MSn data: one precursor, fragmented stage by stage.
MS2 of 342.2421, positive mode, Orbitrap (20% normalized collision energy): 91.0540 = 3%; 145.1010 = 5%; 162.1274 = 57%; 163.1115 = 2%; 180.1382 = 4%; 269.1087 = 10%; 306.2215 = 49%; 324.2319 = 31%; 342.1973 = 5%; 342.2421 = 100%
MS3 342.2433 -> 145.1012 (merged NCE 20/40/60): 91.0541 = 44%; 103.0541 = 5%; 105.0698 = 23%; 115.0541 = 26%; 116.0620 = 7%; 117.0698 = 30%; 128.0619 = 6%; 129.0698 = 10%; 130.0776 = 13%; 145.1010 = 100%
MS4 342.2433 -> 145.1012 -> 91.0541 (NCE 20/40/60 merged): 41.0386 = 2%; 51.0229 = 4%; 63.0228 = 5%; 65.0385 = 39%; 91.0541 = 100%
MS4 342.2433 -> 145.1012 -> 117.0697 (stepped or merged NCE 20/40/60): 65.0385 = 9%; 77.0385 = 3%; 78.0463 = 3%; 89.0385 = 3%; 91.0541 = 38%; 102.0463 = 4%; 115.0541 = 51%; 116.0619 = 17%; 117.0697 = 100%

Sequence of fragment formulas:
C22H32NO2+ -(C11H19NO2)-> C11H13+ -(C4H6)-> C7H7+
C22H32NO2+ -(C11H19NO2)-> C11H13+ -(C2H4)-> C9H9+
{"adduct": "[M+H]+", "formula": "C22H31NO2", "smiles": "C(CCC)(NC(CCC)C(O)c1ccccc1)C(O)c1ccccc1"}
